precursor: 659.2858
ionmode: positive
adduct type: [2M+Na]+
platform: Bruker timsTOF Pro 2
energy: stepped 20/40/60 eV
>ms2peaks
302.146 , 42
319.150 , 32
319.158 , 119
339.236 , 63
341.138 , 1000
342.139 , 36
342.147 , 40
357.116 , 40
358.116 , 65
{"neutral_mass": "318.1481", "formula": "C19H18N4O", "fragments": "341.138 C19H18N4NaO+"}
